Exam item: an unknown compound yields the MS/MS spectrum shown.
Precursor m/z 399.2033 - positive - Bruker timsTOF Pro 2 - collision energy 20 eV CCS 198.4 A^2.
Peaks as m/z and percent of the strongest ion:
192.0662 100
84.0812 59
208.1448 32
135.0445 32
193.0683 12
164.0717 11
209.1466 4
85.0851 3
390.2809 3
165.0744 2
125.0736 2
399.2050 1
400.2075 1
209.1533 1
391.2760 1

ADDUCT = [M+H]+
FORMULA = C21H26N4O4
SMILES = COc1ccccc1C(=O)NCC(=O)N1CCCCC1c1nnc(C2CCC2)o1
NAME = N-{2-[2-(5-cyclobutyl-1,3,4-oxadiazol-2-yl)piperidin-1-yl]-2-oxoethyl}-2-methoxybenzamide
